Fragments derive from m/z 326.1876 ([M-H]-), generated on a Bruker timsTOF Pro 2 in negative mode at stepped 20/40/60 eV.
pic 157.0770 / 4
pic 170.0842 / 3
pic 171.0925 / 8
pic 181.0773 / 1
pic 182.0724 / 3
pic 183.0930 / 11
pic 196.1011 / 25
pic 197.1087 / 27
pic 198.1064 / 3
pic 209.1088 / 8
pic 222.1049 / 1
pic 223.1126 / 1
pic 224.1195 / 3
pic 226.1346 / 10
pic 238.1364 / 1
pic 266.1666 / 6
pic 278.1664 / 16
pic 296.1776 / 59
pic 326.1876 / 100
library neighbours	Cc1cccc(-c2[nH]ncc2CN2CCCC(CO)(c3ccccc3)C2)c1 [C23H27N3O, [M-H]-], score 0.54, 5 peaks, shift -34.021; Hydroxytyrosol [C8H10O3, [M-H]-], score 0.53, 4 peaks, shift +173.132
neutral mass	327.1947
candidate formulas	C19H25N3O2 (+0.6 ppm), C12H25N9S (-1.5 ppm), C14H25F4N3O (+4.6 ppm), C13H27F2N3O4 (-6.4 ppm), C12H30N3O5P (+7.9 ppm); 27 CHNOPSFCl formulas within 10 ppm
formula	C19H25N3O2
fragments	296.1776 C18H22N3O-, 197.1087 C13H13N2-, 196.1011 C13H12N2-
smiles	Cc1[nH]c(C2CCCN2CC2(CO)COC2)nc1-c1ccccc1
